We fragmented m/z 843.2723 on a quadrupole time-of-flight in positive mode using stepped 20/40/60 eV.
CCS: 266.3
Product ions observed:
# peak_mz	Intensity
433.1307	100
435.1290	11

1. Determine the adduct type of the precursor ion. [2M+Na]+
2. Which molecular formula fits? C21H22N4O3S
3. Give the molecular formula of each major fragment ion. 433.1307 C21H22N4NaO3S+
4. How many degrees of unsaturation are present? 13
